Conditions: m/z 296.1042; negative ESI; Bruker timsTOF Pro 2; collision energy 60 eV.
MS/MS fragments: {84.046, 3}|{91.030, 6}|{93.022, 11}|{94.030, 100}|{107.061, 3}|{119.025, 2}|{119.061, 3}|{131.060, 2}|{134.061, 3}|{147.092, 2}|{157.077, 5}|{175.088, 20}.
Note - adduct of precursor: [M-H]-
State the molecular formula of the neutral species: C16H15N3O3
Tentative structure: O=C(Nc1cccc(N2CCCC2=O)c1)c1ccc(O)nc1
Compound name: 6-hydroxy-N-[3-(2-oxopyrrolidin-1-yl)phenyl]pyridine-3-carboxamide
